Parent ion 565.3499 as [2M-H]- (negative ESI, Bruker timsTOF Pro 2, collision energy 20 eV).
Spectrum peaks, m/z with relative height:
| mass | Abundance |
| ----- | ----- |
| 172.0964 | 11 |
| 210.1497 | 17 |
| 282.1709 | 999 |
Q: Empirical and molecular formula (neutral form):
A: C15H25NO4
Q: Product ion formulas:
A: 282.1709 C15H24NO4-
Q: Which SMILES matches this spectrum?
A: O=C(O)CCN(C(=O)C1CCCCC1)C1CCOCC1
